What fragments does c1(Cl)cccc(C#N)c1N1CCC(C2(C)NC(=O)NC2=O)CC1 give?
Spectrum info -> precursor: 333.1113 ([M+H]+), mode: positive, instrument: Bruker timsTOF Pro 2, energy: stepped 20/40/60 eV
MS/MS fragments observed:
│ No. │ mz │ norm. int. │ annotation │
│ 1 │ 110.0968 │ 4 │ C7H12N+ │
│ 2 │ 138.0915 │ 3 │ C8H12NO+ │
│ 3 │ 140.0265 │ 21 │ C7H7ClN+ │
│ 4 │ 163.0055 │ 8 │ C8H4ClN2+ │
│ 5 │ 165.0208 │ 8 │ C8H6ClN2+ │
│ 6 │ 167.0737 │ 25 │ C12H9N+ │
│ 7 │ 202.0419 │ 31 │ C12H9ClN+ │
│ 8 │ 216.0457 │ 4 │  │
│ 9 │ 217.0526 │ 15 │ C12H10ClN2+ │
│ 10 │ 219.0686 │ 100 │ C12H12ClN2+ │
│ 11 │ 245.0840 │ 10 │ C14H14ClN2+ │
│ 12 │ 333.1119 │ 68 │ C16H18ClN4O2+ │
CCS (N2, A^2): 166.7
